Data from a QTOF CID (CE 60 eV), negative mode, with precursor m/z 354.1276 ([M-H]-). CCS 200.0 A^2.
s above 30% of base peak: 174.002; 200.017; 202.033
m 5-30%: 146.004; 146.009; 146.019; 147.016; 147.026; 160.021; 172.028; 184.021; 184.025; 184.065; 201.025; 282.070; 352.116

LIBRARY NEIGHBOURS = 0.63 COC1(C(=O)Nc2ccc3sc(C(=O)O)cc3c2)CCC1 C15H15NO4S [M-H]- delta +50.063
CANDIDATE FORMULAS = C19H21N3O2S (-1.6 ppm), C13H24Cl2FN5O (+1.9 ppm), C12H24ClFN5O2P (+2.4 ppm), C14H24F3N3S2 (-4.2 ppm), C15H27ClFNO3S (-10.0 ppm); 72 CHNOPSFCl formulas within 10 ppm
FORMULA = C19H21N3O2S
FRAGMENTS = 201.025 C11H7NOS-, 200.017 C11H6NOS-, 184.025 C11H6NS-, 174.002 C9H4NOS-, 147.016 C8H5NS-
GROUPS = amide, lactam, benzene ring, piperidine, thiazole
SMILES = CC(=O)N1CCCC(c2nc(-c3ccc4c(c3)CCC(=O)N4)cs2)C1
NAME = 6-[2-(1-acetylpiperidin-3-yl)-1,3-thiazol-4-yl]-1,2,3,4-tetrahydroquinolin-2-one
